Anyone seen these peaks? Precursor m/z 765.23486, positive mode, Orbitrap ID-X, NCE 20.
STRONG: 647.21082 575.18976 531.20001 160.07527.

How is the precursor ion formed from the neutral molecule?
[M+H]+
Identify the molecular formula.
C34H40N2O18
Hydrogen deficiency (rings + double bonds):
16
Class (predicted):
Organic acids and derivatives > Carboxylic acids and derivatives > Amino acids, peptides, and analogues
What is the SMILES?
CC(=O)OCOC(=O)CN(CC(=O)OCOC(C)=O)c1ccccc1OCCOc1ccccc1N(CC(=O)OCOC(C)=O)CC(=O)OCOC(C)=O
State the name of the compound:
Bapta-am
